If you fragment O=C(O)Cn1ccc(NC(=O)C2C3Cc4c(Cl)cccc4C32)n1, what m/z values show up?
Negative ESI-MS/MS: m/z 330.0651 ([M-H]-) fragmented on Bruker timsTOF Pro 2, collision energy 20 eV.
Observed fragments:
127.0550 5
161.0157 2
163.0321 44
189.0112 15
206.0379 100
284.0611 4
286.0756 16
330.0650 23
Collision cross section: 176.2
